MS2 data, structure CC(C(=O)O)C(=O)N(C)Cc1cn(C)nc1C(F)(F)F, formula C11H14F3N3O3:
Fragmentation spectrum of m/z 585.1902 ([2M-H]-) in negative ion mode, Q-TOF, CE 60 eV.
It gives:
248.102 22 C10H13F3N3O-
205.060 3 C8H8F3N2O-
191.081 30
178.060 16 C6H7F3N3-
171.074 14
163.049 9 C6H6F3N2-
151.068 11
149.033 100 C5H4F3N2-
131.061 5
86.061 4 C4H8NO-
68.996 3 CF3-
